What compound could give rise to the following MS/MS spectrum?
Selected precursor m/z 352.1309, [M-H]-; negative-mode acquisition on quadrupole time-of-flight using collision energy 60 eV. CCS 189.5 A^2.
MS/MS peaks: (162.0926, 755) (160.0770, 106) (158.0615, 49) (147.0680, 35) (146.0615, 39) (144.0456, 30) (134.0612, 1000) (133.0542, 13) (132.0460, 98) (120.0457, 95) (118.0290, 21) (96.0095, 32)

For [M-H]- the neutral molecule weighs 352.1309 + 1.0073 = 353.1382.
formula_candidates=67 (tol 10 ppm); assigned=C19H19N3O4; error=+1.8 ppm; rdbe=12
My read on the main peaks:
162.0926 C10H12NO-, loss of C9H6N2O3
160.0770 C10H10NO-, loss of C9H8N2O3
158.0615 C10H8NO-, loss of C9H10N2O3
146.0615 C9H8NO-, loss of C10H10N2O3
144.0456 C9H6NO-, loss of C10H12N2O3
134.0612 C8H8NO-, loss of C11H10N2O3
132.0460 C8H6NO-, loss of C11H12N2O3
120.0457 C7H6NO-, loss of C12H12N2O3
Formula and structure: C19H19N3O4; CC1CCN(C(=O)CCc2nc(-c3ccco3)no2)c2c(O)cccc21
